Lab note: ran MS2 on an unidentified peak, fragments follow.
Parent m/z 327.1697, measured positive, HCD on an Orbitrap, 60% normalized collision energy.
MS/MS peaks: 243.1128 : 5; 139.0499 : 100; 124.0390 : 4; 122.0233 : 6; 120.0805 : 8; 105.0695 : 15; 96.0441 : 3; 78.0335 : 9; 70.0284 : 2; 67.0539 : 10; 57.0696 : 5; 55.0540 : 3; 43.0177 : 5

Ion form [M+H]+; neutral M computed as 327.1697 - 1.0073 = 326.1624.
Against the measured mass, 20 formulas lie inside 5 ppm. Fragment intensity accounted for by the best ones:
C13H23N6O2P +1.3 ppm, 100%
C19H22N2O3 -1.9 ppm, 97%
C12H19FN8O2 +2.8 ppm, 97%
Tied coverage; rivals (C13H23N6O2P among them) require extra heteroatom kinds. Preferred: C19H22N2O3, -1.9 ppm, RDBE 10.
Assigned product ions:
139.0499 C6H7N2O2+, loss of C13H16O
120.0805 C8H10N+, loss of C11H13NO3
105.0695 C8H9+, loss of C11H14N2O3
78.0335 C5H4N+, loss of C14H19NO3
67.0539 C5H7+, loss of C14H16N2O3
Cleavage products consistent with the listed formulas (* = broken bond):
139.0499 *NC(=O)c1ccc(O*)nc1
120.0805 *NC(C)c1ccccc1
105.0695 *C(C)c1ccccc1
78.0335 *c1ccc(*)nc1
Assigned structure CC(NC(=O)c1ccc(OC2CCOCC2)nc1)c1ccccc1; molecular formula C19H22N2O3.
